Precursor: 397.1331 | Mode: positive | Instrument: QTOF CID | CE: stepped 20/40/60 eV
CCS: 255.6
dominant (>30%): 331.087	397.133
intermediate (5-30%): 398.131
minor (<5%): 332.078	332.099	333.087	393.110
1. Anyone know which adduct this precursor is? [M+Na]+
2. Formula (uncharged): C20H20F2N2O3
3. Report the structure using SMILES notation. CC(Cc1c(F)cccc1F)NC(=O)CN1C(=O)C2C3C=CC(C3)C2C1=O
